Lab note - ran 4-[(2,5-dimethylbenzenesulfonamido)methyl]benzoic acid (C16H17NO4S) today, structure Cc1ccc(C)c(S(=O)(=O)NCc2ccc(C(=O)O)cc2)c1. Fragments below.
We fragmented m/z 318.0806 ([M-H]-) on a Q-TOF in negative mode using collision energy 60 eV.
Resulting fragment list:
+++ (over 30%): 78.974, 184.044
++ (5 to 30%): 63.962, 77.967, 107.051, 120.082
+ (up to 5%): 61.969, 64.970, 77.040, 121.064, 168.027, 185.041
